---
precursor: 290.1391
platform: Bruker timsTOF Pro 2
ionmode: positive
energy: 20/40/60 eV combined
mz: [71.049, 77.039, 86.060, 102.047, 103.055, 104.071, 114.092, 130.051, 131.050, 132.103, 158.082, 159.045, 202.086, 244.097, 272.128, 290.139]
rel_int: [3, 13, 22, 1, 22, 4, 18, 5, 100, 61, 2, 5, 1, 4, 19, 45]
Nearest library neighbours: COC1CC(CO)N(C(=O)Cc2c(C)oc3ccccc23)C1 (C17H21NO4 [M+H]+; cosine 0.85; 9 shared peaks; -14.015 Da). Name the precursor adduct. [M+H]+. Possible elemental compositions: C8H21ClFN5O3 (+0.4 ppm), C16H19NO4 (+1.4 ppm), C7H18F3N7S (+7.5 ppm); 22 CHNOPSFCl formulas within 10 ppm. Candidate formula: C16H19NO4. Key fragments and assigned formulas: 272.128 C16H18NO3+, 132.103 C6H14NO2+, 131.050 C9H7O+, 130.051 C5H8NO3+, 114.092 C6H12NO+, 103.055 C8H7+, 86.060 C4H8NO+, 77.039 C6H5+. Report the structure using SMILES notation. O=C(Cc1coc2ccccc12)N1CCOCC1CCO. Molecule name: 2-(1-benzofuran-3-yl)-1-[3-(2-hydroxyethyl)morpholin-4-yl]ethan-1-one.
